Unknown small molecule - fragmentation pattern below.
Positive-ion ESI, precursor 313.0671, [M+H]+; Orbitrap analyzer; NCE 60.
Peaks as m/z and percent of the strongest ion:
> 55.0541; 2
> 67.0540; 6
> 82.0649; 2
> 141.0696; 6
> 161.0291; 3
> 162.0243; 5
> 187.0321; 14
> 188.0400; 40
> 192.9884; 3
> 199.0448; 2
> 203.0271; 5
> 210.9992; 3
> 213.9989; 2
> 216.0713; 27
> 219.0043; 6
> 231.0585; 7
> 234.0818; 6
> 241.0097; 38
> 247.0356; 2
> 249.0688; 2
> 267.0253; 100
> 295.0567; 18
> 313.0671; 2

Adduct [M+H]+ -> M = 313.0671 - 1.0073 = 312.0598 Da
For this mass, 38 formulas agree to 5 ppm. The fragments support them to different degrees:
C12H18ClFO4S 0.0 ppm, 95%
C13H16N2O3S2 -1.3 ppm, 100%
C7H15F3N2O6S -1.5 ppm, 95%
Flag: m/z 161.0291 has no C12H18ClFO4S-derived formula; C13H16N2O3S2 gives C9H7NS+.
Preferred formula C13H16N2O3S2 -- -1.3 ppm, RDBE 7, strongest fragment support.
Main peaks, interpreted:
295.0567 C13H15N2O2S2+, loss of water (H2O)
267.0253 C11H11N2O2S2+, loss of C2H6O
241.0097 C9H9N2O2S2+, loss of C4H8O
234.0818 C12H14N2OS+, loss of CH3O2S
231.0585 C12H11N2OS+, loss of CH6O2S
219.0043 C10H7N2S2+, loss of C3H10O3
216.0713 C12H12N2S+, loss of CH5O3S
187.0321 C10H7N2S+, loss of C3H10O3S
67.0540 C5H7+, loss of C8H10N2O3S2
For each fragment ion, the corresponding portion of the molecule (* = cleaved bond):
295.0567 *C1CCCN(c2nc3c(S(C)(=O)=O)cccc3s2)C1
234.0818 *c1cccc2sc(N3CCCC(O)C3)nc12
231.0585 *c1cccc2sc(N3CCCC(O)C3)nc12
216.0713 *c1cccc2sc(N3CCCC(*)C3)nc12
Final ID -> CS(=O)(=O)c1cccc2sc(N3CCCC(O)C3)nc12 | C13H16N2O3S2
